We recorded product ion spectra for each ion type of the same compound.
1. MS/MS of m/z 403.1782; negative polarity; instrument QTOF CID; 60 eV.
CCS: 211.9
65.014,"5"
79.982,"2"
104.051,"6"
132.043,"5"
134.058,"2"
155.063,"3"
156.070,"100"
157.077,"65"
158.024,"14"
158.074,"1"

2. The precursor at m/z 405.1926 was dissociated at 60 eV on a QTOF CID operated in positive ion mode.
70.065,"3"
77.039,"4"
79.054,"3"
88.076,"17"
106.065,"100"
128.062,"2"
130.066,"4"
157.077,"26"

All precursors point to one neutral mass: 404.1855 from 403.1782 as [M-H]-; 404.1853 from 405.1926 as [M+H]+.
Which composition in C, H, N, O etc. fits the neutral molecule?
C23H24N4O3
Label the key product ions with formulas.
from the [M+H]+ precursor, 157.077 C10H9N2+, 130.066 C9H8N+, 106.065 C7H8N+, 88.076 C4H10NO+, 77.039 C6H5+
Q: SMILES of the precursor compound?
c1ccn(-c2ccc(CC(=O)Nc3ccc(CC(=O)N4CCOCC4)cc3)cc2)n1
